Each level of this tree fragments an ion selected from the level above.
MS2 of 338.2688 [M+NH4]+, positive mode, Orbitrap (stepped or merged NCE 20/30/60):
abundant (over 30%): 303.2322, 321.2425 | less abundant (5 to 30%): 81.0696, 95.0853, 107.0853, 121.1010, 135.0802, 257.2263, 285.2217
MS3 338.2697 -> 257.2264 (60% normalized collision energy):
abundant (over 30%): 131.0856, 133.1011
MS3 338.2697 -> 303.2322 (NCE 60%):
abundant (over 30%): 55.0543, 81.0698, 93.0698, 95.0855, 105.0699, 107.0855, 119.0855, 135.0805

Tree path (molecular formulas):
C20H36NO3+ -(CH7NO3)-> C19H29+
C20H36NO3+ -(H5NO)-> C20H31O2+
{"formula": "C20H32O3", "class": "Prenol lipids / Diterpenoids", "smiles": "CC1=CC(=O)CC2C1(C)CCC(C)C2(C)CCC(C)CC(=O)O", "name": "DITERPENE DERIV 329", "main_family": "Asteraceae"}
